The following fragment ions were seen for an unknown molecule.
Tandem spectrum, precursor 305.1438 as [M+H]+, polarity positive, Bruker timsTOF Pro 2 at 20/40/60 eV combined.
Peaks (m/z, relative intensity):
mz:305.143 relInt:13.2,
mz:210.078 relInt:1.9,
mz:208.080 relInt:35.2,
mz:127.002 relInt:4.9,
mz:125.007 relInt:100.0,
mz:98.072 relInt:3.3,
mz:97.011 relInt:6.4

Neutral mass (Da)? 304.1358. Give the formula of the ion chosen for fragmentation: C15H21N4OS+. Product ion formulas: 208.080 C11H14NOS+, 125.007 C6H5OS+, 98.072 C4H8N3+, 97.011 C5H5S+. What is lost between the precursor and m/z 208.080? C4H7N3. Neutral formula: C15H20N4OS. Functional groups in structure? amide; piperidine; thiophene. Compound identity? 3-(3,5-dimethyl-1H-1,2,4-triazol-1-yl)-1-(3-methylthiophene-2-carbonyl)piperidine. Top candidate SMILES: Cc1nc(C)n(C2CCCN(C(=O)c3sccc3C)C2)n1.
